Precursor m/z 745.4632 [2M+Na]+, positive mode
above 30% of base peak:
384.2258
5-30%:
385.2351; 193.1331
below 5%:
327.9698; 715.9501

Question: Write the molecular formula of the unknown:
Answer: C20H31N3O3
Question: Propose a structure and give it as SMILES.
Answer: O=C(NCCc1cc(C)ccc1OC)N1CCCC1CN1CCOCC1
Question: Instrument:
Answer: Bruker timsTOF Pro 2
Question: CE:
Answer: 40 eV
Question: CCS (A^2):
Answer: 273.6
